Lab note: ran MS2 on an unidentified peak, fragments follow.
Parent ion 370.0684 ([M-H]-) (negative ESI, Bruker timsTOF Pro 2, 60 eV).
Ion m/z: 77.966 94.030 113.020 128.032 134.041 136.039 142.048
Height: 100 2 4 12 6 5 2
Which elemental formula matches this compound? C15H15F2N3O4S
Deduced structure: NS(=O)(=O)c1ccc(C(=O)N2CCN(c3cc(F)ccc3F)CC2)o1
